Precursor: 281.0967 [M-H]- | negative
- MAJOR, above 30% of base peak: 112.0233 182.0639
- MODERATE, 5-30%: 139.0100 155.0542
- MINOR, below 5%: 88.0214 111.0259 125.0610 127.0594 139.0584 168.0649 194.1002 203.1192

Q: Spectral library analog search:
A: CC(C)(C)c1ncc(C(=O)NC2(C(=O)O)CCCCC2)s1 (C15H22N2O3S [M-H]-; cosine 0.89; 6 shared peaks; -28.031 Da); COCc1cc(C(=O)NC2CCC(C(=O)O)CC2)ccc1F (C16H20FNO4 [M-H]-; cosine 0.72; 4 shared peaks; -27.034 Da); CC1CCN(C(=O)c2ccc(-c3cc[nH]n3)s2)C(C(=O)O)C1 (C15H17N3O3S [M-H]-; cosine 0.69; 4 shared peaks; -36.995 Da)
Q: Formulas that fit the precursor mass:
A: C13H18N2O3S (+0.6 ppm), C11H20F2N2S2 (+1.3 ppm), C9H20ClN4O2P (+9.7 ppm); 33 CHNOPSFCl formulas within 10 ppm
Q: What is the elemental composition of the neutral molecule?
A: C13H18N2O3S
Q: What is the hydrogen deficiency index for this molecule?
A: 6
Q: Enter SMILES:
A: CCc1ncc(C(=O)NC2(C(=O)O)CCCCC2)s1
Q: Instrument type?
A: Bruker timsTOF Pro 2
Q: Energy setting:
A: 40 eV
Q: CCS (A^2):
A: 170.4
